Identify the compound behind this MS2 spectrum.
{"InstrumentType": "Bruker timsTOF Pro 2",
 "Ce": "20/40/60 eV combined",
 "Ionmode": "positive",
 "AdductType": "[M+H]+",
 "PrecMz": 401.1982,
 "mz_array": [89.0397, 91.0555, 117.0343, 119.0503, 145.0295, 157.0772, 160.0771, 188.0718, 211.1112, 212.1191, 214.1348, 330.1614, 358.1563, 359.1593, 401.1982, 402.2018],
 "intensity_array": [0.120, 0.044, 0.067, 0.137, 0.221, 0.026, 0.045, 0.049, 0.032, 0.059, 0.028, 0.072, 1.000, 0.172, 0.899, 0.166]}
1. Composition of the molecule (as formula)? C24H24N4O2
2. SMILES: CN1CC(C(=O)N2CCN(c3cncc4ccccc34)CC2)c2ccccc2C1=O
3. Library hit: 4-[4-(isoquinolin-4-yl)piperazine-1-carbonyl]-2-methyl-1,2,3,4-tetrahydroisoquinolin-1-one
